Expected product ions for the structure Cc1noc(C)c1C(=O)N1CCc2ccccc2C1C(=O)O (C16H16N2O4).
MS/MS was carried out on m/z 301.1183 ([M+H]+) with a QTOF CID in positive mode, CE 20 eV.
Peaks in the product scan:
124.0398 100
132.0815 66
255.1134 30
82.0287 12
